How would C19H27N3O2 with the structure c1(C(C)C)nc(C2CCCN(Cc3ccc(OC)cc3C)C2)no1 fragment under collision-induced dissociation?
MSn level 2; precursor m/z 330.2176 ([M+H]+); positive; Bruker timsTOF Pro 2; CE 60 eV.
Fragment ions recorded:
+++ 30-100%: m/z 135.081
++ 5-30%: m/z 77.039 / 79.054 / 91.054 / 103.054 / 105.070
+ 0-5%: m/z 120.057
CCS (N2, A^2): 181.6
